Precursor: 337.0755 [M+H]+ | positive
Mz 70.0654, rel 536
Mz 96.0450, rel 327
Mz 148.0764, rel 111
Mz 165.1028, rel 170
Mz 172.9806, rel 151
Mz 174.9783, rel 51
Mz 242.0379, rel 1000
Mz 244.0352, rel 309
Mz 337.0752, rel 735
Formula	C16H14ClFN2O3
Groups	amide; phenol; benzene ring; pyridine; pyrrolidine; aryl fluoride; aryl chloride
Smiles	O=C(c1cc(F)cc(Cl)c1O)N1CCC(Oc2ccccn2)C1
Instrument	Bruker timsTOF Pro 2
Collision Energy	20 eV
Ccs	170.6
